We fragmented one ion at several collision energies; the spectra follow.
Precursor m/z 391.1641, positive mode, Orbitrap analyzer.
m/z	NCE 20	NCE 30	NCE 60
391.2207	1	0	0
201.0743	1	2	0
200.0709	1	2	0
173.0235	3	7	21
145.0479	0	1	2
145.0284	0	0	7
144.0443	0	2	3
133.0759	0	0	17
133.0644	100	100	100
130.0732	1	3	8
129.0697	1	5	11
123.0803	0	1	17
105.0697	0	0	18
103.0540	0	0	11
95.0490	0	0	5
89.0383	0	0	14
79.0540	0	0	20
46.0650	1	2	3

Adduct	[M+H]+
Formula	C23H22N2O4
Smiles	CCc1ccc(C(=O)N2CCN(C(=O)c3coc(=O)c4ccccc34)CC2)cc1
